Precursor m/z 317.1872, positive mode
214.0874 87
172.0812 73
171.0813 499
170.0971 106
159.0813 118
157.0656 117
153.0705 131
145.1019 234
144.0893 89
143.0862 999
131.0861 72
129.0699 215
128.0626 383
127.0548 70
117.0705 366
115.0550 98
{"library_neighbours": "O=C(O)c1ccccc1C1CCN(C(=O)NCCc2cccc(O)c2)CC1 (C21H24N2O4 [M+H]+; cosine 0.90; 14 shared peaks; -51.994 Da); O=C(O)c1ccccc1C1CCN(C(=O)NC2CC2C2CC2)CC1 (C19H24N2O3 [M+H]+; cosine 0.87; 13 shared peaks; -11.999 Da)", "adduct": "[M+H]+", "formula": "C18H24N2O3", "rdbe": "8", "smiles": "CC1CC1CNC(=O)N1CCC(c2ccccc2C(=O)O)CC1", "instrument": "Bruker timsTOF Pro 2", "collision_energy": "40 eV", "ccs": "180.8"}
